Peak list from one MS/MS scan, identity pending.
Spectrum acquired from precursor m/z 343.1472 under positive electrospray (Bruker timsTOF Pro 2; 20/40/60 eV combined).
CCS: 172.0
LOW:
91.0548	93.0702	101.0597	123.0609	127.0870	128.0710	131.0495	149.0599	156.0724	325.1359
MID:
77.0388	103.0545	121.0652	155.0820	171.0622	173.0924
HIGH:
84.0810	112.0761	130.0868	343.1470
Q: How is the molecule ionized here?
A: [M+H]+
Q: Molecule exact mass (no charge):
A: 342.1391
Q: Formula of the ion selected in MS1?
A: C16H21F2N2O4+
Q: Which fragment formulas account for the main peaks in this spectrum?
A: 130.0868 C6H12NO2+, 112.0761 C6H10NO+, 84.0810 C5H10N+
Q: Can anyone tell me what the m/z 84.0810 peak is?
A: C5H10N+
Q: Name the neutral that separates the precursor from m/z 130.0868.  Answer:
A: C10H9F2NO2
Q: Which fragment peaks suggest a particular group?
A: 84.0810 = tetrahydropyridinium (piperidine type), 77.0388 = phenyl
Q: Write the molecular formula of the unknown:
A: C16H20F2N2O4
Q: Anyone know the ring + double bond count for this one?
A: 7
Q: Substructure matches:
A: carboxylic acid, urea, benzene ring, piperidine
Q: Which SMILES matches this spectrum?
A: CC(NC(=O)N1CCCC(C(=O)O)C1)c1cccc(OC(F)F)c1
